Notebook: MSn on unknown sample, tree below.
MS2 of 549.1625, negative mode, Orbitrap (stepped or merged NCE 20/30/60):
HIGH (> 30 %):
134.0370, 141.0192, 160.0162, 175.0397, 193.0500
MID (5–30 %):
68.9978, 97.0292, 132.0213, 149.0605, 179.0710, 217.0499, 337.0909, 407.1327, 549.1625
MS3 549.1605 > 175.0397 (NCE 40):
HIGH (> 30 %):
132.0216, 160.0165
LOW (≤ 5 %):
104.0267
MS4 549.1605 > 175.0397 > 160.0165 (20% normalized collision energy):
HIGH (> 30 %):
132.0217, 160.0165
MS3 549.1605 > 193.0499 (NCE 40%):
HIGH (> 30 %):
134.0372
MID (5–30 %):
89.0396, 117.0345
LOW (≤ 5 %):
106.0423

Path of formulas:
C26H29O13- -(C16H22O10)-> C10H7O3- -(CH3)-> C9H4O3-
C26H29O13- -(C16H20O9)-> C10H9O4-
How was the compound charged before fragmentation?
[M-H]-
Suggest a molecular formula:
C26H30O13
Class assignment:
Phenylpropanoids and polyketides > Cinnamic acids and derivatives > Hydroxycinnamic acids and derivatives
Proposed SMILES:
C=CC1C(OC2OC(CO)C(O)C(OC(=O)C=Cc3ccc(O)c(OC)c3)C2O)OC=C2C(=O)OCCC21O
